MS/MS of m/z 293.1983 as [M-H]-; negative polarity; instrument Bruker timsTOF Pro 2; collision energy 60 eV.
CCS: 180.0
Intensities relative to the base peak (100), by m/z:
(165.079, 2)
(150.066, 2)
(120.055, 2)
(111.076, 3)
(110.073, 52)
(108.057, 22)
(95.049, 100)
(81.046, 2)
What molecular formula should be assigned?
C15H26N4O2
Annotation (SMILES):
Cc1cc(NC(=O)CNC2CC(C)(C)OC2(C)C)n(C)n1
Structure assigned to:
N-(1,3-dimethyl-1H-pyrazol-5-yl)-2-[(2,2,5,5-tetramethyloxolan-3-yl)amino]acetamide
